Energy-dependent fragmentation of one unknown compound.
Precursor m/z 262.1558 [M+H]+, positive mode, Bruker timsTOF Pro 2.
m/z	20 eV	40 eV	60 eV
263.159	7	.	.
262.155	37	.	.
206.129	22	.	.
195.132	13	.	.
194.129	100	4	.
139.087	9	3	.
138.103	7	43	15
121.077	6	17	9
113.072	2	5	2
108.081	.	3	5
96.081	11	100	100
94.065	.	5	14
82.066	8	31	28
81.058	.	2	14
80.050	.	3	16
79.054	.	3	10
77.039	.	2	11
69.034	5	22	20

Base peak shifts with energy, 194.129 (C10H16N3O+) first, then 96.081 (C6H10N+) at the top of the ramp.
Formula: C14H19N3O2
Smiles: c1(CC)nnc(C23CCC2CCN3C(=O)C2CC2)o1
